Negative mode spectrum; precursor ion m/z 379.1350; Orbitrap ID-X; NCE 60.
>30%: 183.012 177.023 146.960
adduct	[M-H]-
neutral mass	380.1419
candidate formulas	C19H20N6OS (+0.9 ppm), C18H24F4O2S (-2.7 ppm), C10H26ClFN6O4S (+3.7 ppm); 57 CHNOPSFCl formulas within 5 ppm
formula	C19H20N6OS
fragments	177.023 C7H5N4S-
smiles	O=C(CN1CCN(c2ccnc(-c3nccs3)n2)CC1)Nc1ccccc1
